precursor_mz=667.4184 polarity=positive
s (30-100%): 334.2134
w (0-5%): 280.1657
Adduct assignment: [2M+H]+
Determine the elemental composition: C18H27N3O3
Translate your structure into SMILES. O=C(c1n[nH]c2c1CCCCC2)N1CCOC(COCC2CC2)C1
Instrument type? Bruker timsTOF Pro 2
Which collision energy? 20 eV
CCS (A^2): 269.7
